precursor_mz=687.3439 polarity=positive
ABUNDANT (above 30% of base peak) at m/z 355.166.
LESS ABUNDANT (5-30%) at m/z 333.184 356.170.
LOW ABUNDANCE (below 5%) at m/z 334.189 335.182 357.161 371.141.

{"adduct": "[2M+Na]+", "formula": "C15H28N2O4S", "instrument": "Bruker timsTOF Pro 2", "collision_energy": "20 eV", "ccs": "256.8"}
